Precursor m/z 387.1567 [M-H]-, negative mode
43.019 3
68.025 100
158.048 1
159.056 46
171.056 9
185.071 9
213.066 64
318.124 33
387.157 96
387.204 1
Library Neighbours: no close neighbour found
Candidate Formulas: C18H24ClF3N4 (-0.5 ppm), C11H26FN6O6P (+1.1 ppm), C21H20N6O2 (-2.1 ppm), C21H22F6 (+3.6 ppm), C14H25N6O5P (+4.0 ppm); 56 CHNOPSFCl formulas within 5 ppm
Formula: C21H20N6O2
Fragments: 318.124 C19H16N3O2-; 213.066 C12H9N2O2-; 185.071 C11H9N2O-; 159.056 C9H7N2O-; 68.025 C2H2N3-
Smiles: O=C(CCCc1nc(=O)c2ccccc2[nH]1)Nc1ccc(Cn2cncn2)cc1
Instrument: Orbitrap ID-X
Collision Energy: stepped or merged NCE 20/30/45/60
